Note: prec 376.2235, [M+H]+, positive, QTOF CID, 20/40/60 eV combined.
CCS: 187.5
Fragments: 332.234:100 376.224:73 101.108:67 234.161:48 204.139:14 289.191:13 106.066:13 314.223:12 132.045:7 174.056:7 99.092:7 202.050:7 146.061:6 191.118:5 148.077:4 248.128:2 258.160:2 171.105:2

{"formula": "C20H29N3O4", "smiles": "CN1CCN(C(=O)Cc2cccc(NC(=O)C(C(=O)O)C(C)(C)C)c2)CC1"}
